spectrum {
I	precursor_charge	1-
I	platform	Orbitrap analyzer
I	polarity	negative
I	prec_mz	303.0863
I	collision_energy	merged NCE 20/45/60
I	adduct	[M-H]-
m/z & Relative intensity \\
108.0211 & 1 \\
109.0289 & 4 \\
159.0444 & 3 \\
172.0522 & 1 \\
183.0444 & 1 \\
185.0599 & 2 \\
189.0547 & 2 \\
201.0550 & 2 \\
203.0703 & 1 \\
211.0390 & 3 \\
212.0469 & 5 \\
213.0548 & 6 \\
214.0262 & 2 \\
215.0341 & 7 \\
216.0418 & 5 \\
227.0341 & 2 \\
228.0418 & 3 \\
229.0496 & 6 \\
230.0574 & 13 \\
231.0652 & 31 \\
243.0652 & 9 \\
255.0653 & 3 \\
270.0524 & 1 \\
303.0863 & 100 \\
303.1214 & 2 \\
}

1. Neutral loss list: C4H8O2 (C4H8O2) to 215.0341
2. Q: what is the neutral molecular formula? C16H16O6
3. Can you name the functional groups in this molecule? phenol; alcohol; benzene ring
4. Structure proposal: c1c(O)c(O)cc2c1CC(O)(CO)COc1cc(O)ccc1-2
5. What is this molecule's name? (R)-7-(Hydroxymethyl)-7,8-dihydro-6H-dibenzo[b,d]oxocine-3,7,10,11-tetraol
6. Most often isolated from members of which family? Fabaceae
